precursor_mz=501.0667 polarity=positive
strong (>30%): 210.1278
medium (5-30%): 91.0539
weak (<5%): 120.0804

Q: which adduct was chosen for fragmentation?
[M+H]+
Neutral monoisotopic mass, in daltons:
500.0597
What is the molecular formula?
C23H21IN2O3
Any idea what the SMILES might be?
O=C(O)c1cc(I)ccc1NC(=O)C(Cc1ccccc1)NCc1ccccc1
MS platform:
Orbitrap ID-X
Which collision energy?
NCE 30
